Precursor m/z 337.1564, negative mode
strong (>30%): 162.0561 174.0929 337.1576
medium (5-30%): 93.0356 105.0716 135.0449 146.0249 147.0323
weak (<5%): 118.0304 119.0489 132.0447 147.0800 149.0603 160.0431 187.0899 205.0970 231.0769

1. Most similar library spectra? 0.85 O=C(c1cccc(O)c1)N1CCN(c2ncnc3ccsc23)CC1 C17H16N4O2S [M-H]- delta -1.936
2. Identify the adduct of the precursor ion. [M-H]-
3. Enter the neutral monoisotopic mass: 338.1630
4. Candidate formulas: C20H22N2O3 (+1.9 ppm), C14H24F2N2O5 (-4.9 ppm), C11H27N6O2PS (-5.0 ppm), C15H20F2N6O (-8.8 ppm); 44 CHNOPSFCl formulas within 10 ppm
5. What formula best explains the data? C20H22N2O3
6. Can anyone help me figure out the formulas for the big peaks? 174.0929 C11H12NO-, 162.0561 C9H8NO2-, 135.0449 C8H7O2-, 105.0716 C8H9-, 93.0356 C6H5O-
7. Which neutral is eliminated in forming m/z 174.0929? C9H9NO2
8. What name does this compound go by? 3-[4-(2,3-dimethylbenzoyl)piperazine-1-carbonyl]phenol
9. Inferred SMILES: Cc1cccc(C(=O)N2CCN(C(=O)c3cccc(O)c3)CC2)c1C
10. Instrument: Bruker timsTOF Pro 2
11. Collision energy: 40 eV
12. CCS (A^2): 193.7
